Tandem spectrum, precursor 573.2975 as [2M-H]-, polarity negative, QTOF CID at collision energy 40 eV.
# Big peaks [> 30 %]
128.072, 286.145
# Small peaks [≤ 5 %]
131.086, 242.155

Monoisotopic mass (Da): 287.1521
MS2 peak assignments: 286.145 C17H20NO3-, 242.155 C16H20NO-, 128.072 C6H10NO2-
m/z 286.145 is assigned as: C17H20NO3-
State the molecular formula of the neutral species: C17H21NO3
Substructures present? carboxylic acid; amide; benzene ring; piperidine
Structure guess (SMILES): O=C(O)C1CCCN(C(=O)C2CCCc3ccccc32)C1
Which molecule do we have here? 1-(1,2,3,4-tetrahydronaphthalene-1-carbonyl)piperidine-3-carboxylic acid
